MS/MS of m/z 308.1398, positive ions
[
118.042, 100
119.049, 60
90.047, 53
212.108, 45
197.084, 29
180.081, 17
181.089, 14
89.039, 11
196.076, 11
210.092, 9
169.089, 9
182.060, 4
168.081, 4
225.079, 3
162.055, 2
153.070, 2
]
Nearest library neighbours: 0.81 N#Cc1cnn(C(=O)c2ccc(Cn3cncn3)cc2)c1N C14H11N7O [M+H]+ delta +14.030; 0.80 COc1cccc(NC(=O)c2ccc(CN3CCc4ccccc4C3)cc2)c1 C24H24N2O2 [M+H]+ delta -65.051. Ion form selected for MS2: [M+H]+. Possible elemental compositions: C10H19ClFN7O (+0.5 ppm), C18H17N3O2 (+1.5 ppm), C16H22NO3P (-3.9 ppm), C17H22ClNO2 (-4.5 ppm), C12H19F2N3O4 (-6.0 ppm); 31 CHNOPSFCl formulas within 10 ppm. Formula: C18H17N3O2. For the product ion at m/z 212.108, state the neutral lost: C4H4N2O. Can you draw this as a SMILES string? COc1cccc(NC(=O)c2ccc(Cn3ccnc3)cc2)c1. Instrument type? Bruker timsTOF Pro 2. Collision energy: 40 eV. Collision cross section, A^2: 184.3.
